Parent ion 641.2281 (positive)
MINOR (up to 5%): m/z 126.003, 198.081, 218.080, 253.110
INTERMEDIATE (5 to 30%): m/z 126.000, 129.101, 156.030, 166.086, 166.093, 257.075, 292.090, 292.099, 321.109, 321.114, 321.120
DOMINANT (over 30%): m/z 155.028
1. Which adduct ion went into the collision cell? [2M+H]+
2. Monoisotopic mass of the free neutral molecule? 320.1107
3. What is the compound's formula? C15H17FN4OS
4. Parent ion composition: C30H35F2N8O2S2+
5. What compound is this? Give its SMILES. C1CN(C(=O)c2csc(CCN)n2)c2ccc(F)cc2N1C
6. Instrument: Bruker timsTOF Pro 2
7. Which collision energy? 60 eV
8. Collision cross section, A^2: 243.1
